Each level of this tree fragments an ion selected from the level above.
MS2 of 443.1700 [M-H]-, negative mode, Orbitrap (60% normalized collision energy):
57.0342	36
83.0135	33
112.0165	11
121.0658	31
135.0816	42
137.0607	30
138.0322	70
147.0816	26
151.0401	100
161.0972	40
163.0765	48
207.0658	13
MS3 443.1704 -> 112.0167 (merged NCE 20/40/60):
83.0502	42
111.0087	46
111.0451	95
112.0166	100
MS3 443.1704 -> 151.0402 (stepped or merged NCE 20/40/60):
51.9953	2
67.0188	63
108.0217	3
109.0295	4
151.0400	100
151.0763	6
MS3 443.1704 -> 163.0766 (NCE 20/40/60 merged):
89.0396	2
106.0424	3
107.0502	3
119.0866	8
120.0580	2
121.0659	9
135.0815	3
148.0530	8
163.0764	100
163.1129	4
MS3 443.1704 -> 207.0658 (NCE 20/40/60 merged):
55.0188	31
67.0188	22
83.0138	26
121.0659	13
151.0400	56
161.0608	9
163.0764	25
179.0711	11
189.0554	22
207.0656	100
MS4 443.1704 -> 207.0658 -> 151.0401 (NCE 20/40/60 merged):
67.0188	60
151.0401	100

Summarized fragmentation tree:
C24H27O8- -(C19H23O5)-> C5H4O3-
C24H27O8- -(C16H20O5)-> C8H7O3-
C24H27O8- -(C14H16O6)-> C10H11O2-
C24H27O8- -(C13H16O4)-> C11H11O4- -(C3H4O)-> C8H7O3-
Q: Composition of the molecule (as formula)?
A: C24H28O8
Q: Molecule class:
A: Furopyrans
Q: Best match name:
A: Purpurogenolide E
Q: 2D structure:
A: CC1OC2OC(=O)C3(C)CC4=C(CO)C5=C(CC(=O)C4(C)C(C1=O)C23)C(C)(C)OC(=O)C5
Q: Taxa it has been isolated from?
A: Penicillium purpurogenum
